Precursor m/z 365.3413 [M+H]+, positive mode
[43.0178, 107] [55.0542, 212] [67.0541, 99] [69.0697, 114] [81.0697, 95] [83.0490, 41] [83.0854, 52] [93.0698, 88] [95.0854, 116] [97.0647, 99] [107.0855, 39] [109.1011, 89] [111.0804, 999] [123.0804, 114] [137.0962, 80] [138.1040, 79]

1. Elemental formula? C24H44O2
2. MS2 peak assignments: 123.0804 C8H11O+, 111.0804 C7H11O+, 97.0647 C6H9O+, 95.0854 C7H11+, 69.0697 C5H9+, 67.0541 C5H7+, 55.0542 C4H7+, 43.0178 C2H3O+
3. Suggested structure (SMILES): CC1=C(CCCCCCCCCCCCCCCO)C(C)(C)CCC1=O
4. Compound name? tCFA15
5. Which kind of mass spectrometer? Orbitrap ID-X
6. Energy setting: NCE 60
